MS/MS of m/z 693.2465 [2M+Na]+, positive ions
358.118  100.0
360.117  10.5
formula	C18H22ClNO3
precursor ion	C36H44Cl2N2NaO6+
instrument	Bruker timsTOF Pro 2
collision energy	40 eV
ccs	276.3
